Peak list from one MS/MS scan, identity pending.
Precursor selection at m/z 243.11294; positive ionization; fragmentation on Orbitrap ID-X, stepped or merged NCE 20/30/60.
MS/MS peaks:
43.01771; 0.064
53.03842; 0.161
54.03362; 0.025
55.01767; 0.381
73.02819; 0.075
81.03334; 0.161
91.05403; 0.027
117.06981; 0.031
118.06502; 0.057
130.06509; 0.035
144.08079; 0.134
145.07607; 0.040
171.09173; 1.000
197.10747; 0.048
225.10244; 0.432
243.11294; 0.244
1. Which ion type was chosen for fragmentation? [M+H]+
2. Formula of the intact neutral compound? C14H14N2O2
3. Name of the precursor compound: 2-(4-phenyl-1H-pyrazol-1-yl)cyclobutane-1-carboxylic acid
4. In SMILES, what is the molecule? O=C(O)C1CCC1n1cc(-c2ccccc2)cn1
